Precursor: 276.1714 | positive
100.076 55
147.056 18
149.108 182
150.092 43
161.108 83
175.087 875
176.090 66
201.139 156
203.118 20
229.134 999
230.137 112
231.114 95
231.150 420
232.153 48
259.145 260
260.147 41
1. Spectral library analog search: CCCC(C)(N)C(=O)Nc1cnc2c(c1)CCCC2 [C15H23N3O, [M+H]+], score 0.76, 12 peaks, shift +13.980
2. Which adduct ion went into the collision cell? [M+H]+
3. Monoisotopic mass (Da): 275.1634
4. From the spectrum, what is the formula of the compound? C15H21N3O2
5. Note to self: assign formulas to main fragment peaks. 231.150 C14H19N2O+; 229.134 C14H17N2O+; 175.087 C10H11N2O+
6. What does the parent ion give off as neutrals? CH3NO (formamide (or NH3 + CO)) to 231.150
7. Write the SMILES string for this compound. O=C(Nc1cnc2c(c1)CCCC2)C1(N)CCOCC1
8. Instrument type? Bruker timsTOF Pro 2
9. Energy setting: 40 eV
10. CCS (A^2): 170.4
